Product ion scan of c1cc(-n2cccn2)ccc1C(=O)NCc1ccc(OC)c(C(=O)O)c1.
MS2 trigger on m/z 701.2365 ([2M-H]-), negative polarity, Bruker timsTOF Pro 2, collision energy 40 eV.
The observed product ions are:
{186.068, 8}(C10H8N3O-) {249.104, 5} {279.114, 100} {306.124, 11}(C18H16N3O2-) {350.114, 16}(C19H16N3O4-).
Collision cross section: 259.4
